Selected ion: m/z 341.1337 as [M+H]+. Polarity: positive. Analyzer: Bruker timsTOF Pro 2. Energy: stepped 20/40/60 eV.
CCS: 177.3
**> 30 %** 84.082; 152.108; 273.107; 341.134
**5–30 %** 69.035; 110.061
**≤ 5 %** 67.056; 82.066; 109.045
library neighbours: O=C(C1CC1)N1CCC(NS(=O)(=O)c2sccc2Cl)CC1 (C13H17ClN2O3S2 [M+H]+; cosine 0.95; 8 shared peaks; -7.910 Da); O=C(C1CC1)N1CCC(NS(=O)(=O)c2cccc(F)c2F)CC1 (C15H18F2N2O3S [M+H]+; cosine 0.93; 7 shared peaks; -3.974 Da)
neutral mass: 340.1257
formula: C16H21FN2O3S
fragments: 273.107 C12H18FN2O2S+, 109.045 C7H6F+, 84.082 C5H10N+, 82.066 C5H8N+, 69.035 C4H5O+
diagnostic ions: 109.045 = fluorobenzyl; 84.082 = tetrahydropyridinium (piperidine type)
smiles: Cc1cc(F)cc(S(=O)(=O)NC2CCN(C(=O)C3CC3)CC2)c1
